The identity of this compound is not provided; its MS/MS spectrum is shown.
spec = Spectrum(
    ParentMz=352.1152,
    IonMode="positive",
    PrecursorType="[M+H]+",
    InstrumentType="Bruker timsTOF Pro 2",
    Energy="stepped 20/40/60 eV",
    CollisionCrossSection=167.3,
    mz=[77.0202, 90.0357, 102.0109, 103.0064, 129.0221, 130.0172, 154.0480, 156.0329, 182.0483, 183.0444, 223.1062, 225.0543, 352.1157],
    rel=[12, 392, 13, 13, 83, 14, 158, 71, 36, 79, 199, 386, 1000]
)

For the [M+H]+ case the neutral comes to 352.1152 - 1.0073 = 351.1079 Da.
Note: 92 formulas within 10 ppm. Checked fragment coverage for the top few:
C16H13N7O3 -0.2 ppm, 100%
C14H15F2N7S +0.4 ppm, 100%
C13H17ClF3N5O +1.6 ppm, 100%
C13H14FN7O4 -3.4 ppm, 100%
C11H13F4N7O2 +3.5 ppm, 100%
Fragment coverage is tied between C13H17ClF3N5O and C16H13N7O3; the assignment is C13H17ClF3N5O (+1.6 ppm, RDBE 6).
How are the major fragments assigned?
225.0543 C9H10ClN4O+, loss of C4H8F3N
182.0483 C8H9ClN3+, loss of C5H9F3N2O
156.0329 C6H7ClN3+, loss of C7H11F3N2O
154.0480 C5H7F3NO+, loss of C8H11ClN4
Structural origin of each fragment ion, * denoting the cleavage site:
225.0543 *C(=O)N1CCN(c2ncncc2Cl)CC1
182.0483 *CCN(CC*)c1ncncc1Cl
154.0480 *C(=O)N(C)CCC(F)(F)F
Output: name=4-(5-chloropyrimidin-4-yl)-N-methyl-N-(3,3,3-trifluoropropyl)piperazine-1-carboxamide; formula=C13H17ClF3N5O; smiles=CN(CCC(F)(F)F)C(=O)N1CCN(c2ncncc2Cl)CC1
